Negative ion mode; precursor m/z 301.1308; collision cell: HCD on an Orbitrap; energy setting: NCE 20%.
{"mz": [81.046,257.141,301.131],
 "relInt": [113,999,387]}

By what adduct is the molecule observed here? [M-H]-
Top-ranked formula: C15H18N4O3
Propose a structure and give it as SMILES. Cc1c(NC(=O)c2c(C(=O)O)cnn2C)cccc1N(C)C
